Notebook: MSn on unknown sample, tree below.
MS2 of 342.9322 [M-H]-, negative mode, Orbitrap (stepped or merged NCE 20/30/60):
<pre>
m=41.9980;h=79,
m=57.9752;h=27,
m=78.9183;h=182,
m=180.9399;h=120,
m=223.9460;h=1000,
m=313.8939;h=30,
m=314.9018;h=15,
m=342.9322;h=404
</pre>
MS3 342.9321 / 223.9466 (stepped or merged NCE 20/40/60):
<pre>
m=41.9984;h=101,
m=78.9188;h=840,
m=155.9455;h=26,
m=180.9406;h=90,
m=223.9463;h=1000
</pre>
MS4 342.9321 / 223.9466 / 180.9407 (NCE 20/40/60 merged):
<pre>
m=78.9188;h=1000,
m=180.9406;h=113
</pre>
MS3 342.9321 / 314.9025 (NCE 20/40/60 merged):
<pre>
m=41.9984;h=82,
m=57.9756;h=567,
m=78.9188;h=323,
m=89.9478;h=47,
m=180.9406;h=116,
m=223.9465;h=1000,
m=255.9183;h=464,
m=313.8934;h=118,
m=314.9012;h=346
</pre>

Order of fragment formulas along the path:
C10H8BrN4OS2-, minus C2H4 gives C8H4BrN4OS2-
Q: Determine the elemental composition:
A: C10H9BrN4OS2
Q: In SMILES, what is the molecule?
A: CCSc1nnc(NC(=O)c2cncc(Br)c2)s1
